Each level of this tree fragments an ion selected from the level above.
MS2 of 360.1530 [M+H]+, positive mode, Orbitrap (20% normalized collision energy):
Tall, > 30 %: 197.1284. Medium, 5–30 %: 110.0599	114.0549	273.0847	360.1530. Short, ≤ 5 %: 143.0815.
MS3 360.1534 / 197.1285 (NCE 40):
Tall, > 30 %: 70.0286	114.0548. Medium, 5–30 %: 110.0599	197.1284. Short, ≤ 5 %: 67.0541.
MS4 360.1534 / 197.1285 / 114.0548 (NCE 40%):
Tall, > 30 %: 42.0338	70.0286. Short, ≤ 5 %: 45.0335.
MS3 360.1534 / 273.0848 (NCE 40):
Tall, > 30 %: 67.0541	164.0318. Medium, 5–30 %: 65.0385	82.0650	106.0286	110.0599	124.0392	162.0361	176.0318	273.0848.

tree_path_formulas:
C16H21F3N3O3+, minus C6H4F3NO gives C10H17N2O2+, minus C5H9N gives C5H8NO2+
C16H21F3N3O3+, minus C4H9NO gives C12H12F3N2O2+
Molecular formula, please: C16H20F3N3O3. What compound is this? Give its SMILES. O=C(N1CCOCC1)N1CCC(COc2cccc(C(F)(F)F)n2)C1.
